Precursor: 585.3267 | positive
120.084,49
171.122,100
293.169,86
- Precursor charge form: [2M+H]+
- Enter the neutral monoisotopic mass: 292.1587
- Which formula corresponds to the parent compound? C16H21FN2O2
- Structure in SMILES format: O=C(NC1CC(c2ccccc2)C1)N1CCC(F)(CO)C1
- Which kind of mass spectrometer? Bruker timsTOF Pro 2
- Collision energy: 60 eV
- CCS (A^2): 236.8
